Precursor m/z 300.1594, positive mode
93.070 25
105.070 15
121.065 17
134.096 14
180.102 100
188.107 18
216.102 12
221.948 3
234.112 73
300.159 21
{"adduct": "[M+H]+", "formula": "C18H21NO3", "rdbe": "9", "groups": "carboxylic acid, amide, benzene ring", "smiles": "c1ccc(CCN(CC(=O)O)C(=O)C2CC3C=CC2C3)cc1", "instrument": "Orbitrap ID-X", "collision_energy": "NCE 20%"}
